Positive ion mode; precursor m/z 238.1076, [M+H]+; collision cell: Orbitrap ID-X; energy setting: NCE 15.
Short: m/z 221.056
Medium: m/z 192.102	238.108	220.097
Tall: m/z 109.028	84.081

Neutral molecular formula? C12H15NO4
Which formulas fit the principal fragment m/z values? 220.097 C12H14NO3+, 192.102 C11H14NO2+, 109.028 C6H5O2+, 84.081 C5H10N+
Canonical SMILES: C1CCC(NC(=O)c2ccoc2C)(C(=O)O)C1
